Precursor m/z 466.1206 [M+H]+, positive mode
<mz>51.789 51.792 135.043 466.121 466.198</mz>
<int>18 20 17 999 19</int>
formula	C29H20ClNO3
smiles	O=C(O)c1cccc(CN2C(=O)C(=C(c3ccccc3)c3ccc(Cl)cc3)c3ccccc32)c1
instrument	Orbitrap ID-X
collision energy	NCE 20
